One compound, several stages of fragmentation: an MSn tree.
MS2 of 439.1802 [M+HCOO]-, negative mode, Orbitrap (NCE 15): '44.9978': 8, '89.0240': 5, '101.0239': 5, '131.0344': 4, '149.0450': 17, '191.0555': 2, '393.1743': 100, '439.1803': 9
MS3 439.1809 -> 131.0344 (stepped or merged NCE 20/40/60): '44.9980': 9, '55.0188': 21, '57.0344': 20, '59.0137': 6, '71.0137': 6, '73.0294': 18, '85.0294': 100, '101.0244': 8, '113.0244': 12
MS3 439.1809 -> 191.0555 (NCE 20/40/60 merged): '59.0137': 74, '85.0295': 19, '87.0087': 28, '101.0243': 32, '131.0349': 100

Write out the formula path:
C18H31O12- -(C13H24O8)-> C5H7O4-
C18H31O12- -(C11H20O6)-> C7H11O6-
1. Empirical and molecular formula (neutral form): C17H30O10
2. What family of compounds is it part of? Lipids and lipid-like molecules > Fatty Acyls > Fatty acyl glycosides
3. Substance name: (Z)-3-Hexenylvicianoside
4. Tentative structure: C1(O)C(OCC2OC(OCCC=CCC)C(O)C(O)C2O)OCC(O)C1O
